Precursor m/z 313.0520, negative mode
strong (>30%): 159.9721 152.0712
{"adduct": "[M-H]-", "neutral_mass": "314.0589", "candidate_formulas": "C14H16Cl2N2O2 (+1.3 ppm), C12H14F4O3S (-2.2 ppm), C8H5F3N10O (-2.3 ppm); 40 CHNOPSFCl formulas within 5 ppm", "formula": "C14H16Cl2N2O2", "groups": "amide; benzene ring; aryl chloride", "smiles": "NC(=O)C1CCCCC1C(=O)Nc1ccc(Cl)c(Cl)c1", "name": "Lu AF21934", "instrument": "Orbitrap ID-X", "collision_energy": "NCE 20%"}
